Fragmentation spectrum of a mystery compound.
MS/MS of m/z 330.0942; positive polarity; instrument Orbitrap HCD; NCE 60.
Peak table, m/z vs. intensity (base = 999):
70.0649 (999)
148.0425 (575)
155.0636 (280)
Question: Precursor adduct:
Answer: [M+H]+
Question: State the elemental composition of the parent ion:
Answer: C13H20N3O3S2+
Question: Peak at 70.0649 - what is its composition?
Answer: C4H8N+
Question: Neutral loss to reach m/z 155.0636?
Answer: C6H9NO3S
Question: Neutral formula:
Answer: C13H19N3O3S2
Question: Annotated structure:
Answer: CS(=O)(=O)N1CCCC1C(=O)Nc1nc2c(s1)CCCC2
